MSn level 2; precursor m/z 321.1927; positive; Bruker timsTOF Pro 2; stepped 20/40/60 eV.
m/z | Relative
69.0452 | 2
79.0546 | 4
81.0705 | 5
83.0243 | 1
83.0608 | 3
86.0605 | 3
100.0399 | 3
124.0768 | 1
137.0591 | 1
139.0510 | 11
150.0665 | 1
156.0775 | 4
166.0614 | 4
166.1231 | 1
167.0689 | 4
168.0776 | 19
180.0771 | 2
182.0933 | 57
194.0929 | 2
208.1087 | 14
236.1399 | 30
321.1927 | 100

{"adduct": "[M+H]+", "formula": "C16H24N4O3", "smiles": "COc1cc(OC)nc(N2CCCC(N3CCCC3=O)CC2)n1"}
